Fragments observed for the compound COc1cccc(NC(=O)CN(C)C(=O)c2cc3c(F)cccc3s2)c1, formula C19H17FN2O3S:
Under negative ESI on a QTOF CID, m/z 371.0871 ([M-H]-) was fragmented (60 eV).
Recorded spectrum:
big peaks at m/z 151.0021.
mid-size peaks at m/z 133.0449, 204.0545.
small peaks at m/z 107.0376, 122.0609, 173.0083.
CCS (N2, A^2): 210.9
